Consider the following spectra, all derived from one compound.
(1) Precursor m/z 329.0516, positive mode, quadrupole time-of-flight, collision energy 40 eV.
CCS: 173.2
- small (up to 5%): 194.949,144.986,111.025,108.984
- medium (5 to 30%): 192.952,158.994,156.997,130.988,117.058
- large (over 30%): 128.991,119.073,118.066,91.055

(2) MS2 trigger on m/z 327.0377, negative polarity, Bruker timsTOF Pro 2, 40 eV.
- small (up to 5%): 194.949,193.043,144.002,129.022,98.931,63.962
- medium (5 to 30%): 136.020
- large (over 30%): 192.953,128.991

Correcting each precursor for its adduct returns 328.0443 from 329.0516 as [M+H]+, 328.0450 from 327.0377 as [M-H]-.
1. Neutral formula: C14H14ClFN2O2S
2. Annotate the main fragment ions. from the [M-H]- precursor, 192.953 C6H3ClFO2S-, 128.991 C6H3ClF-, 63.962 O2S-
3. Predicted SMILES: c1ccc(C(N)CNS(=O)(=O)c2cc(F)ccc2Cl)cc1
